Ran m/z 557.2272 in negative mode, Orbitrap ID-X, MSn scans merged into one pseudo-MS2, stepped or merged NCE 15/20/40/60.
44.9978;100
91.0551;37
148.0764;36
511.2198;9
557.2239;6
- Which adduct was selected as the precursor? [M+HCOO]-
- Monoisotopic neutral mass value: 512.2287
- Formulas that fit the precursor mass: C20H34ClN10O2P (-0.5 ppm), C29H31F3N2O3 (+0.6 ppm), C26H36Cl2F2N4 (+1.0 ppm); 155 CHNOPSFCl formulas within 5 ppm
- What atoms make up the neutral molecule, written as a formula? C29H31F3N2O3
- Determine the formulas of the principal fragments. 511.2198 C29H30F3N2O3-, 148.0764 C9H10NO-, 91.0551 C7H7-
- What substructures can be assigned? amide, methoxy, tertiary amine, benzene ring, trifluoromethyl
- What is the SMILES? CNC(=O)C(c1ccccc1)N1CCc2cc(OC)c(OC)cc2C1CCc1ccc(C(F)(F)F)cc1
- Identity: Almorexant
